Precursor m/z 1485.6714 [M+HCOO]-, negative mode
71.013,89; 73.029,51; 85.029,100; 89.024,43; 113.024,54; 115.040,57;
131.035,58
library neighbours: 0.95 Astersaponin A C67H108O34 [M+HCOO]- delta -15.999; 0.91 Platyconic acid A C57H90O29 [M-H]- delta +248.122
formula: C67H108O33
fragments: 131.035 C5H7O4-; 115.040 C5H7O3-; 113.024 C5H5O3-; 89.024 C3H5O3-; 85.029 C4H5O2-; 73.029 C3H5O2-; 71.013 C3H3O2-
diagnostic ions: 113.024 = hexuronic-acid or hexose ring fragment
rdbe: 14
np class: Terpenoids; Triterpenoids; Oleanane triterpenoids
smiles: CC1OC(OC2C(OC(=O)C34CCC(C)(C)CC3C3=CCC5C6(C)CCC(OC7OC(COC8OCC(O)C(O)C8O)C(O)C(O)C7O)C(C)(C)C6CCC5(C)C3(C)CC4O)OCC(O)C2O)C(O)C(OC2OCC(O)(CO)C2O)C1OC1OCC(O)C(OC2OCC(O)C(O)C2O)C1O
name: Astersaponin B
reported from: Aster tataricus
instrument: Orbitrap ID-X
collision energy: NCE 60
